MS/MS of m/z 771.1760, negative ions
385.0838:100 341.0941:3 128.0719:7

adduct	[2M-H]-
formula	C17H17F3N2O3S
fragments	341.0941 C16H16F3N2OS-; 128.0719 C6H10NO2-
groups	carboxylic acid; amide; benzene ring; pyrrolidine; thiazole; trifluoromethyl
name	3-methyl-1-{3-[5-(trifluoromethyl)-1,3-benzothiazol-2-yl]propanoyl}pyrrolidine-3-carboxylic acid
smiles	CC1(C(=O)O)CCN(C(=O)CCc2nc3cc(C(F)(F)F)ccc3s2)C1
instrument	Bruker timsTOF Pro 2
collision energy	40 eV
ccs	254.6
